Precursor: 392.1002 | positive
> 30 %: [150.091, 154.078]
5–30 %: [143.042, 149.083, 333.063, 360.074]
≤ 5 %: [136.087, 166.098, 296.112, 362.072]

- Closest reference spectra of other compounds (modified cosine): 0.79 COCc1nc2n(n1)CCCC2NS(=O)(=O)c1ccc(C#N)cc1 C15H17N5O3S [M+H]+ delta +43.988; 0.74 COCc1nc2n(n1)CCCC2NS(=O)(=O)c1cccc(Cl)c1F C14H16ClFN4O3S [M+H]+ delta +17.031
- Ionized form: [M+H]+
- what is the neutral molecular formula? C14H16F3N5O3S
- Exercise: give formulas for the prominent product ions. 360.074 C13H13F3N5O2S+; 166.098 C8H12N3O+
- Please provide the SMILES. COCc1nc2n(n1)CCCC2NS(=O)(=O)c1ccc(C(F)(F)F)nc1
- MS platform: Bruker timsTOF Pro 2
- Which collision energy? 40 eV
- CCS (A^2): 186.4
